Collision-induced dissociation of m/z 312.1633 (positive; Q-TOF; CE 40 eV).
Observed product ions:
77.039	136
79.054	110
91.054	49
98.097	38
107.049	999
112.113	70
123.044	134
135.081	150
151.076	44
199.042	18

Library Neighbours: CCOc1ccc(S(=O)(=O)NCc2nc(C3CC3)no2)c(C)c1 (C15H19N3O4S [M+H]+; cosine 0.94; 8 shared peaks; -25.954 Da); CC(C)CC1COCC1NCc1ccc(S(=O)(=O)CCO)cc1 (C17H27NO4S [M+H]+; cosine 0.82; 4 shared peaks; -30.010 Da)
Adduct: [M+H]+
Candidate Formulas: C16H25NO3S (+1.6 ppm), C12H24F2N3O2P (-4.5 ppm), C10H26N5O2PS (+5.0 ppm); 24 CHNOPSFCl formulas within 10 ppm
Formula: C16H25NO3S
Diagnostic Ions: 77.039 = phenyl
Groups: sulfonamide, benzene ring, piperidine
Smiles: CCOc1cc(C)ccc1S(=O)(=O)N1CC(C)CC(C)C1
